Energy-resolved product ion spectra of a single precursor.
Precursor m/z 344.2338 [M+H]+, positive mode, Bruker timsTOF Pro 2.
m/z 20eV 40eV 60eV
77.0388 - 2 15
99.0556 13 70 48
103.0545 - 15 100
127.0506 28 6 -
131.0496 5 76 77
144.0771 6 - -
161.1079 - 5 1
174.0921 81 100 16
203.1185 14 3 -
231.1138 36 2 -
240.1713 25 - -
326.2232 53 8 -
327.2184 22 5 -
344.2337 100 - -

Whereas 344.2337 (C20H30N3O2+) is the most intense fragment under gentle conditions, 103.0545 (C8H7+) prevails under harsh ones.
formula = C20H29N3O2
name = N-cycloheptyl-2-(5-oxo-7-phenyl-1,4-diazepan-1-yl)acetamide
smiles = O=C1CC(c2ccccc2)N(CC(=O)NC2CCCCCC2)CCN1
